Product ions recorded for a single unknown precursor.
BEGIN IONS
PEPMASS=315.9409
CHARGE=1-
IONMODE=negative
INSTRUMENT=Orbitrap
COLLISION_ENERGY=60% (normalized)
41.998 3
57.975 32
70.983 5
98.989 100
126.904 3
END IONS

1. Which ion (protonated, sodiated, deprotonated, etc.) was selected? [M-H]-
2. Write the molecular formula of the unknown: C9H8IN3S
3. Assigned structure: c1cc(I)ccc1CSc1ncn[nH]1
4. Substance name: 3-[(4-iodobenzyl)thio]-4H-1,2,4-triazole
